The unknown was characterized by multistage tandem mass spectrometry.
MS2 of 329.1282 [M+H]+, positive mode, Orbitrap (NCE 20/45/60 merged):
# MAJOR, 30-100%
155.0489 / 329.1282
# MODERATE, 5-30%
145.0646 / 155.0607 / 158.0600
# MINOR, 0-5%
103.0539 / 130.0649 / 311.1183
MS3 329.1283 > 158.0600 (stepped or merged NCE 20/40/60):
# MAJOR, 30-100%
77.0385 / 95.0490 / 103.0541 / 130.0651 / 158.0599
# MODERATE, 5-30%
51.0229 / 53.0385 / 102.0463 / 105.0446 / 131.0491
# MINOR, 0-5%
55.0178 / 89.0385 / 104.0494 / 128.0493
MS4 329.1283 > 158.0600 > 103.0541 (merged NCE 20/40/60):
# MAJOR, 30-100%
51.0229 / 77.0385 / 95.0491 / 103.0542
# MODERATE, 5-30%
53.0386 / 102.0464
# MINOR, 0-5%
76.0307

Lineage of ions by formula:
C21H17N2O2+ -(C11H9NO)-> C10H8NO+ -(C2HNO)-> C8H7+
Question: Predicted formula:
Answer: C21H16N2O2
Question: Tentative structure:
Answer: O=C(NCc1cncc(-c2ccco2)c1)c1cccc2ccccc12
